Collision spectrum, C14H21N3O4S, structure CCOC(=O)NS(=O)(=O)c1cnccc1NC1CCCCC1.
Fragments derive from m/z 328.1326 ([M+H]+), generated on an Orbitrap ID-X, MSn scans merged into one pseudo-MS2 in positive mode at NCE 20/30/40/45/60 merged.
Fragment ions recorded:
55.0542 125 C4H7+
81.0446 80
109.0396 72
157.0065 684 C5H5N2O2S+
174.0332 193 C5H8N3O2S+
200.0124 693 C6H6N3O3S+
282.0908 392 C12H16N3O3S+
328.1322 999 C14H22N3O4S+
